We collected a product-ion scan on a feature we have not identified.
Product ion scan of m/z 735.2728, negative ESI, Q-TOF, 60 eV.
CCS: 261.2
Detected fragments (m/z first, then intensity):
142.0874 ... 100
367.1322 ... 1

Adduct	[2M-H]-
Formula	C17H24N2O5S
Smiles	CS(=O)(=O)CC(NC(=O)N1CCCC(CC(=O)O)C1)c1ccccc1
